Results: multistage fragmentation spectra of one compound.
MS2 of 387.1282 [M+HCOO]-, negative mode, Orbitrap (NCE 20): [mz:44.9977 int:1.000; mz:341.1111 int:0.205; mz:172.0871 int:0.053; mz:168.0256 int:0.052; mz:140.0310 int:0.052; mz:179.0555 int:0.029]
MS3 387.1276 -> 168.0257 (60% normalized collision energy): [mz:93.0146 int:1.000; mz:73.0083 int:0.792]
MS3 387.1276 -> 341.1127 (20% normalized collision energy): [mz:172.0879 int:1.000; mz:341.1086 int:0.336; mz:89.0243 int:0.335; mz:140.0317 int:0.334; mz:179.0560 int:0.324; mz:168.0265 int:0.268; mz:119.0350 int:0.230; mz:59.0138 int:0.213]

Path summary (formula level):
C19H17F2N4O3- -(H2N2O)-> C19H15F2N2O2-
FORMULA: C18H16F2N4O
NAME: 1-[(3,4-difluorophenyl)methyl]-3-(5-methyl-1-phenyl-1H-pyrazol-3-yl)urea
SMILES: Cc1cc(NC(=O)NCc2ccc(F)c(F)c2)nn1-c1ccccc1
